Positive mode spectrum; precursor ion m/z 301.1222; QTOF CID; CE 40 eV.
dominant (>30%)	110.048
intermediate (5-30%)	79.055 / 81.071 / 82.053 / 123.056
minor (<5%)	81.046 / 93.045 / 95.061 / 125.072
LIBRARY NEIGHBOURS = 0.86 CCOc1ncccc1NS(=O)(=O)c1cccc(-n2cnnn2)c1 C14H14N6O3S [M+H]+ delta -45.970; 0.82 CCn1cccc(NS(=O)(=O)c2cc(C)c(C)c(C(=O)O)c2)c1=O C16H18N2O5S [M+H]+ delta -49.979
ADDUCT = [M+H]+
FORMULA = C13H20N2O4S
FRAGMENTS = 123.056 C6H7N2O+, 110.048 C5H6N2O+, 82.053 C4H6N2+, 81.071 C6H9+, 79.055 C6H7+
SMILES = CCOc1ncccc1NS(=O)(=O)CC1CCCCO1
NAME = N-(2-ethoxypyridin-3-yl)-1-(oxan-2-yl)methanesulfonamide
